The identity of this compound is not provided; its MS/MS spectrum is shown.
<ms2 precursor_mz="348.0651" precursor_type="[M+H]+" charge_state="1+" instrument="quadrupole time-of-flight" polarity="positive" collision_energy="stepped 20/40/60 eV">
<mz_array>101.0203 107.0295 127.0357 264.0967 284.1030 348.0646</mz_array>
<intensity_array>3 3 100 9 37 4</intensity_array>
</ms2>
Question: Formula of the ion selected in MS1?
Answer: C13H16F2N3O2S2+
Question: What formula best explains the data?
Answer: C13H15F2N3O2S2
Question: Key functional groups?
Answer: sulfonamide, benzene ring, aryl fluoride
Question: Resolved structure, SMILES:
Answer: CC(C)Cc1nnc(NS(=O)(=O)Cc2ccc(F)cc2F)s1
